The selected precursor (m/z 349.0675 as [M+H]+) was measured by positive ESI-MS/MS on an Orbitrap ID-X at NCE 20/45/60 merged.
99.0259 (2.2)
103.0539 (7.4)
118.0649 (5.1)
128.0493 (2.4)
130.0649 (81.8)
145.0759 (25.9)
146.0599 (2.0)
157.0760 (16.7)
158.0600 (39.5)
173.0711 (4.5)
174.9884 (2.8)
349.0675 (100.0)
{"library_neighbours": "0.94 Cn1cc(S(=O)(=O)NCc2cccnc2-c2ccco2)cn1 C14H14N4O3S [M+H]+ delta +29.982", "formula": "C16H16N2O3S2", "fragments": "158.0600 C10H8NO+, 145.0759 C9H9N2+, 130.0649 C9H8N+", "groups": "sulfonamide, pyridine, furan, thiophene", "smiles": "CCc1ccc(S(=O)(=O)NCc2cccnc2-c2ccco2)s1"}
